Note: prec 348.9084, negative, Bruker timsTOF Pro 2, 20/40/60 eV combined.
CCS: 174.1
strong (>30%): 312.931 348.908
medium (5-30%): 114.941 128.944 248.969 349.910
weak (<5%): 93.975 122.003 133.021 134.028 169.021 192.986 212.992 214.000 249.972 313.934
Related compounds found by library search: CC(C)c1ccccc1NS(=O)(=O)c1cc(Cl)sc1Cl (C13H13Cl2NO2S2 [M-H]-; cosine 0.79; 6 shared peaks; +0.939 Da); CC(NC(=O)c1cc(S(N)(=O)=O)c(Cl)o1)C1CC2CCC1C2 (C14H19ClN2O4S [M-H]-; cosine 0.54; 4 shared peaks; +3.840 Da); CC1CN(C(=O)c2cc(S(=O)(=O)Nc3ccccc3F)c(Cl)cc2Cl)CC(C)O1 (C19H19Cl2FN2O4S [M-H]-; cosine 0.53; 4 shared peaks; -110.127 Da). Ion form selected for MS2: [M-H]-. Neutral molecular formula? C11H5Cl2FN2O2S2. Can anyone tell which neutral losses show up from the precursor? ClH (hydrogen chloride) to 312.931. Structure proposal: N#Cc1cc(F)ccc1NS(=O)(=O)c1cc(Cl)sc1Cl.
